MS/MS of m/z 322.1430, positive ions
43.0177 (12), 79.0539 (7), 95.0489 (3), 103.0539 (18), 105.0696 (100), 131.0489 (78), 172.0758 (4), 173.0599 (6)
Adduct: [M+H]+
Formula: C20H19NO3
Smiles: CC(=O)C1=C(O)C(=O)N(C(C)c2ccccc2)C1c1ccccc1
Instrument: Orbitrap ID-X
Collision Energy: NCE 60
